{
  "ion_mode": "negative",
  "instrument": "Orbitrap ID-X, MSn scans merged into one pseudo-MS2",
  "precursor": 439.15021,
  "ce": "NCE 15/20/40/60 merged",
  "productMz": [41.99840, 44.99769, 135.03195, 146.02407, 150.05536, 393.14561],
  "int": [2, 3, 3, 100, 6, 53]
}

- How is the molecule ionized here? [M+HCOO]-
- What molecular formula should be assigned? C22H22N2O5
- Which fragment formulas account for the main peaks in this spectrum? 393.14561 C22H21N2O5-, 150.05536 C8H8NO2-, 146.02407 C8H4NO2-, 44.99769 CHO2-
- Detected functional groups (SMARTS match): ester; amide; imide; methoxy; benzene ring
- SMILES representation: COC(=O)c1ccc(NC(=O)CCCCCN2C(=O)c3ccccc3C2=O)cc1
